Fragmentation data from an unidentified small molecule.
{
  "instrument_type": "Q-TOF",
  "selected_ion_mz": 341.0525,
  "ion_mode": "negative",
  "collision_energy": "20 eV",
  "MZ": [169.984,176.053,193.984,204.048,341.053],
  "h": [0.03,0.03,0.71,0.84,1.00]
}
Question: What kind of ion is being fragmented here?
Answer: [M-H]-
Question: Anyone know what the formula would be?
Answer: C18H15ClN2OS
Question: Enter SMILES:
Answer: Cc1ccccc1C(=O)NCc1cnc(-c2ccc(Cl)cc2)s1
